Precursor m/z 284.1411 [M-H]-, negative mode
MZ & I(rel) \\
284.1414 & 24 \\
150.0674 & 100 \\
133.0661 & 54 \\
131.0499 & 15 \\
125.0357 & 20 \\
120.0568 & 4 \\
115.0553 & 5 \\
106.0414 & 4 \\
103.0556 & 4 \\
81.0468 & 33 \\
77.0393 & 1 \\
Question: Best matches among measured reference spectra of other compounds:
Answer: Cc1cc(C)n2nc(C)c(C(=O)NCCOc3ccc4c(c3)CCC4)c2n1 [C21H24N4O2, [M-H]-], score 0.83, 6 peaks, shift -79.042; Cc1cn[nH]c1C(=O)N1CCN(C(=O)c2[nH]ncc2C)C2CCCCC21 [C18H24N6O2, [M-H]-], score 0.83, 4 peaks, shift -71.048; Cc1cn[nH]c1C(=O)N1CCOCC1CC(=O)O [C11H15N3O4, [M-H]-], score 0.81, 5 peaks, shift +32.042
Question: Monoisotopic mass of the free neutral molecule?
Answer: 285.1477
Question: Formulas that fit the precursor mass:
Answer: C16H19N3O2 (+2.3 ppm), C10H21F2N3O4 (-5.7 ppm), C10H24ClN3O4 (+10.0 ppm); 21 CHNOPSFCl formulas within 10 ppm
Question: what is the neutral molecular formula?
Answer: C16H19N3O2
Question: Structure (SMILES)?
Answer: Cc1c[nH]nc1C(=O)N1CCOCC1Cc1ccccc1
Question: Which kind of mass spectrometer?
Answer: Bruker timsTOF Pro 2
Question: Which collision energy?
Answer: 20/40/60 eV combined
Question: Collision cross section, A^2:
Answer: 169.2
